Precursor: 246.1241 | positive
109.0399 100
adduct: [M+H]+
formula: C13H15N3O2
fragments: 109.0399 C5H5N2O+
rdbe: 8
smiles: CCOc1cccc(NC(=O)c2cc(C)n[nH]2)c1
instrument: Bruker timsTOF Pro 2
collision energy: 60 eV
ccs: 157.8
